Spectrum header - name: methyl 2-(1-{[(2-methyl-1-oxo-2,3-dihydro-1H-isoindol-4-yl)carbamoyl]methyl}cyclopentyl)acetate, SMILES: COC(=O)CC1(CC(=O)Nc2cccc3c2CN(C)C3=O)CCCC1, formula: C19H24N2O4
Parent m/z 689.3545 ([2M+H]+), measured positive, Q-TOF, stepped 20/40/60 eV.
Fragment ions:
abundant: 345.182 [C19H25N2O4+]
less abundant: 163.088 [C9H11N2O+] 313.154 [C18H21N2O3+]
low abundance: 183.102 [C10H15O3+]
